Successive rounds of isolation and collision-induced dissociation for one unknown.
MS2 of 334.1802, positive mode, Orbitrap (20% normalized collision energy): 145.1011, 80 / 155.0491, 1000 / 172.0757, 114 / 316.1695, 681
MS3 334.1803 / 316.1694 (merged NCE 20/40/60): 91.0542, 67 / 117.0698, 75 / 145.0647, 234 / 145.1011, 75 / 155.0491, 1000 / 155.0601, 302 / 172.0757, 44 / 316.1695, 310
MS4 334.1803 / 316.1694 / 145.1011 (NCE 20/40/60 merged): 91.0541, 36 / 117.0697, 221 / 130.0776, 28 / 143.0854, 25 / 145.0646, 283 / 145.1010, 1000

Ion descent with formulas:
C22H24NO2+, minus H2O gives C22H22NO+, minus C11H9NO gives C11H13+
{"adduct": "[M+H]+", "formula": "C22H23NO2", "smiles": "CC(O)(CCc1ccccc1)CNC(=O)c1cccc2ccccc12"}
